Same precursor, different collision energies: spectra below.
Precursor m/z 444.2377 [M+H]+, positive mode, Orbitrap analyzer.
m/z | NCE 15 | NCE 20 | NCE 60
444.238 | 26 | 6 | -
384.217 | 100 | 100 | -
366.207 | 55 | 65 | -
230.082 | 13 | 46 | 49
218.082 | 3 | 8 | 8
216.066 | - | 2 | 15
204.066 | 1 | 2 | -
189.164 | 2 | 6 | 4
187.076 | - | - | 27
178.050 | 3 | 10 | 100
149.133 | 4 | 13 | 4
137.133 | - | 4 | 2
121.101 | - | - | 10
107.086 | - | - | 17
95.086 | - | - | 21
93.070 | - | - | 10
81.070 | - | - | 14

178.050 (C9H8NO3+) becomes the base peak at high energy, while 384.217 (C23H30NO4+) holds that role at low energy.
FRAGMENTS: 384.217 C23H30NO4+, 366.207 C23H28NO3+, 230.082 C13H12NO3+, 216.066 C12H10NO3+, 187.076 C12H11O2+, 178.050 C9H8NO3+, 149.133 C11H17+, 121.101 C9H13+
FORMULA: C25H33NO6
SMILES: CC(=O)OC1C(O)CC2(C)C(CCC(C)C23Cc2c(O)cc4c(c2O3)CNC4=O)C1(C)C
NAME: Chartarlactam K
REPORTED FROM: Stachybotrys chartarum
